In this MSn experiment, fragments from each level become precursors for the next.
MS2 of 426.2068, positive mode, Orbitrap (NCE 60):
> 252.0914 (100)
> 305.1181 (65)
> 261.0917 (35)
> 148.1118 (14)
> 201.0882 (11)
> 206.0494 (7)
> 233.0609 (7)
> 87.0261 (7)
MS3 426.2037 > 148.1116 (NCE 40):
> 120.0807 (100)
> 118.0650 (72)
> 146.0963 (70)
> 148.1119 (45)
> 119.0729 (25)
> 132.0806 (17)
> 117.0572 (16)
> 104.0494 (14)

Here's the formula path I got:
C21H28N7OS+ -(C11H14N6OS)-> C10H14N+
Question: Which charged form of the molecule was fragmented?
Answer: [M+H]+
Question: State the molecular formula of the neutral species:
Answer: C21H27N7OS
Question: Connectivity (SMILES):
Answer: CCN(CCNC(=O)c1nc(N2CCSCC2)c2cnn(C)c2n1)c1ccccc1
Question: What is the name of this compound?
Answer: N-{2-[ETHYL(PHENYL)AMINO]ETHYL}-1-METHYL-4-(THIOMORPHOLIN-4-YL)-1H-PYRAZOLO[3,4-D]PYRIMIDINE-6-CARBOXAMIDE
